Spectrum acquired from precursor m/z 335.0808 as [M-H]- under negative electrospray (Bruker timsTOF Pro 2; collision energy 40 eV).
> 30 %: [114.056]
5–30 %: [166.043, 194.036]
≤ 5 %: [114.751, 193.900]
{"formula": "C16H17ClN2O4", "smiles": "O=C(O)C1CCN(C(=O)C2CCN(c3ccc(Cl)cc3)C2=O)C1"}
